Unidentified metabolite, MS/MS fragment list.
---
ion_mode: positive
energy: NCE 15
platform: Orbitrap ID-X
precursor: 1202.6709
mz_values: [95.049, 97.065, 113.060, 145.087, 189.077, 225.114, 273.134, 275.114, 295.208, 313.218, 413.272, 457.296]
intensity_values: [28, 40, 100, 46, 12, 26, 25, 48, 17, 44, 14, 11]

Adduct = [M+NH4]+
Formula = C60H96O23
Class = Lipids and lipid-like molecules > Steroids and steroid derivatives > Steroidal glycosides
Smiles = CC=C(C)C(=O)OC1CC2C(CC=C3CC(OC4CC(OC)C(OC5CC(OC)C(OC6OC(C)C(OC7CC(OC)C(OC8OC(CO)C(O)C(O)C8O)C(C)O7)C(OC)C6O)C(C)O5)C(C)O4)CCC32C)C2(O)CCC(C(C)=O)C12C
Name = Hoodigoside G
Reported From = Hoodia gordonii
